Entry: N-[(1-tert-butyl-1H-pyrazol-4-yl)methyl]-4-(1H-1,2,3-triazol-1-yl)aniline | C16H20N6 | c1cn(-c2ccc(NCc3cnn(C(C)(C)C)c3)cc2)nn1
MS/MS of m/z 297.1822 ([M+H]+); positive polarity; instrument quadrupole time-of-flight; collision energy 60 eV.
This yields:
x:160.075; y:100; assignment:C8H8N4+
x:133.064; y:72
x:81.045; y:50; assignment:C4H5N2+
x:131.061; y:44
x:104.050; y:40; assignment:C7H6N+
x:105.054; y:36
x:79.042; y:16
x:91.042; y:13; assignment:C6H5N+
x:116.051; y:12
x:117.058; y:11
x:80.050; y:7
x:92.050; y:6; assignment:C6H6N+
Ion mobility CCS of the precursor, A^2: 188.1
